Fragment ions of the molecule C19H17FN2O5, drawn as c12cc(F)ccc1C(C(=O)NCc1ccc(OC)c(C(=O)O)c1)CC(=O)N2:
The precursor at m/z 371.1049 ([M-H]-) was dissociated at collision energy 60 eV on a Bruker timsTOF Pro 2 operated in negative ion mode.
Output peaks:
114.0341 [5]  116.0496 [4]  118.0301 [2]  120.0458 [4]  126.0348 [10]  134.0414 [59]  136.0564 [14]  142.0299 [15]  144.0460 [5]  146.0412 [35]  149.0282 [21]  162.0362 [100]  164.0515 [62]
